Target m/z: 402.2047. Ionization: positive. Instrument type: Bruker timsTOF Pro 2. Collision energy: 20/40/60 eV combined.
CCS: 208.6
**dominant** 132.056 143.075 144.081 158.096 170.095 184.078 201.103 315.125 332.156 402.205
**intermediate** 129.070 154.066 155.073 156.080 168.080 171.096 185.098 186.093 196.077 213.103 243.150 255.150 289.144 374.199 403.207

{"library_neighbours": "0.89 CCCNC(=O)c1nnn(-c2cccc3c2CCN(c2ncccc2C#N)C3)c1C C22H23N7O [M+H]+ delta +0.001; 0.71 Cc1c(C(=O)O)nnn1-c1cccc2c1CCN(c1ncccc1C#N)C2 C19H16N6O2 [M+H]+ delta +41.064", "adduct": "[M+H]+", "neutral_mass": "401.1964", "formula": "C22H23N7O", "fragments": "132.056 C7H6N3+", "rdbe": "15", "groups": "amide, nitrile, benzene ring, pyridine", "smiles": "c1ccc(-n2nnc(C(=O)NC(C)C)c2C)c2c1CN(c1ccc(C#N)cn1)CC2"}
